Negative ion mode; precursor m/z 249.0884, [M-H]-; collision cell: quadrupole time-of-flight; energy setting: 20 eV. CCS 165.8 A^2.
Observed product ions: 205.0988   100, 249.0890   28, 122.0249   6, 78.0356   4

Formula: C12H14N2O4
Fragments: 205.0988 C11H13N2O2-, 122.0249 C6H4NO2-, 78.0356 C5H4N-
Smiles: c1cnc(C(=O)O)cc1C(=O)NCC1CCCO1
